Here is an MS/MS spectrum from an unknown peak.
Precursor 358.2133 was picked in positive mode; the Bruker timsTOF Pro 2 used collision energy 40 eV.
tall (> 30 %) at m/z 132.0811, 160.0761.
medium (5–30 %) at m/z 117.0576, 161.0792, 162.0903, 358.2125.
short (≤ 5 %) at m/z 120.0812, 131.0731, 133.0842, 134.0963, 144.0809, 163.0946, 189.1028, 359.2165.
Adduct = [M+H]+
Neutral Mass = 357.2052
Precursor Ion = C20H28N3O3+
Fragments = 162.0903 C10H12NO+; 160.0761 C10H10NO+; 134.0963 C9H12N+; 132.0811 C9H10N+; 117.0576 C8H7N+
Formula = C20H27N3O3
Rdbe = 9
Smiles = NC(=O)C1CCC(C2CCN(C(=O)c3ccc(C)nc3C3CC3)CC2)O1
